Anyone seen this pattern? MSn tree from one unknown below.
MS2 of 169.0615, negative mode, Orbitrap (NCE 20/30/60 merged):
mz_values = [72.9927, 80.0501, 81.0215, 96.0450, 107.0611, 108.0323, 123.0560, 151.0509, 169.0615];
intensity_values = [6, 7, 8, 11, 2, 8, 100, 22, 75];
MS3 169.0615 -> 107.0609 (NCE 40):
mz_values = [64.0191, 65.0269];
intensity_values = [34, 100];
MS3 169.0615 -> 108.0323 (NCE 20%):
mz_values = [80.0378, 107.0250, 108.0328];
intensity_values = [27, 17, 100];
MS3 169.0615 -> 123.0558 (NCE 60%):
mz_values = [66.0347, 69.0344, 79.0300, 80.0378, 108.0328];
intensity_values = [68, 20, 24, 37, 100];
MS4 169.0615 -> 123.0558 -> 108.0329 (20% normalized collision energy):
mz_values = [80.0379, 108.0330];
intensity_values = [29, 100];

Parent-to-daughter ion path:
C7H9N2O3- -(CH2O3)-> C6H7N2-
C7H9N2O3- -(C2H5O2)-> C5H4N2O-
C7H9N2O3- -(CH2O2)-> C6H7N2O- -(CH3)-> C5H4N2O-
Q: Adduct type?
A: [M-H]-
Q: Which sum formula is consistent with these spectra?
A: C7H10N2O3
Q: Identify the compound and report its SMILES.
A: n1(C)cc(CC(O)C(=O)O)cn1
